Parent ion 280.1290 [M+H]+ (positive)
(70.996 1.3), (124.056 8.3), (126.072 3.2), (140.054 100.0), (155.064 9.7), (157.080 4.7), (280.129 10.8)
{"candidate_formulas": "C8H18ClN7O2 (+2.4 ppm), C8H17F4N3O3 (+4.0 ppm), C14H18FN3S (+4.2 ppm), C10H18FN3O5 (-4.7 ppm), C12H20F2NO2P (+6.3 ppm); 18 CHNOPSFCl formulas within 10 ppm", "formula": "C14H18FN3S", "fragments": "157.080 C7H13N2S+; 155.064 C7H11N2S+; 140.054 C7H10NS+; 126.072 C7H9FN+; 124.056 C7H7FN+", "smiles": "CC(C)c1nc(CNC(C)c2cncc(F)c2)cs1", "instrument": "Bruker timsTOF Pro 2", "collision_energy": "20 eV"}
